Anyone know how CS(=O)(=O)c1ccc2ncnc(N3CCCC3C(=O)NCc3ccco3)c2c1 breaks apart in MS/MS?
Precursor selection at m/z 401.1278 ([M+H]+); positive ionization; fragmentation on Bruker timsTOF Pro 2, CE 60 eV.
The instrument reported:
81.034 Th, 164
130.054 Th, 85
145.064 Th, 74
157.065 Th, 90
169.065 Th, 310
170.073 Th, 142
181.017 Th, 75
195.056 Th, 79
197.093 Th, 226
208.031 Th, 427
222.048 Th, 206
224.050 Th, 81
247.054 Th, 75
248.050 Th, 999
264.114 Th, 110
276.081 Th, 156
